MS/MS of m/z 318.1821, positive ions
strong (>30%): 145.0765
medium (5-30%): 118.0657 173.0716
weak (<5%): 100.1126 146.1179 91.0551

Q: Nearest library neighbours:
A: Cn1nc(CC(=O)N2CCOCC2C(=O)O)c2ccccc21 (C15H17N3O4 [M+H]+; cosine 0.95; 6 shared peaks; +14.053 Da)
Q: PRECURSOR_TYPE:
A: [M+H]+
Q: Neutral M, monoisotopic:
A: 317.1739
Q: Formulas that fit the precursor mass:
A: C14H24FN3O4 (-0.8 ppm), C17H23N3O3 (+2.8 ppm), C11H25F2N3O5 (-4.4 ppm), C10H20FN9O2 (+7.6 ppm); 23 CHNOPSFCl formulas within 10 ppm
Q: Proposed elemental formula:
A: C17H23N3O3
Q: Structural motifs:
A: carboxylic acid, amide, benzene ring, pyrazole
Q: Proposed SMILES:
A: Cn1nc(CC(=O)N(CC(=O)O)CC(C)(C)C)c2ccccc21
Q: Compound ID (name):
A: 2-[N-(2,2-dimethylpropyl)-2-(1-methyl-1H-indazol-3-yl)acetamido]acetic acid
Q: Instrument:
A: Bruker timsTOF Pro 2
Q: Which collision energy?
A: 40 eV
Q: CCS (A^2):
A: 178.1
